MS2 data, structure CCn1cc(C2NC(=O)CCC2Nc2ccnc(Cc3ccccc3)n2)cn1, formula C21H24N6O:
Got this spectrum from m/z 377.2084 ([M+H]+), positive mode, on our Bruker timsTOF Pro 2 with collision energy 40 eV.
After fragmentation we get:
# Intense, >30%
186.103	192.114	332.187	360.182
# Moderate, 5-30%
91.055	109.077	138.104	164.119	175.087	243.124	277.144	279.161	318.172	377.209
# Faint, <5%
147.056	147.093
CCS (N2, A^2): 199.3
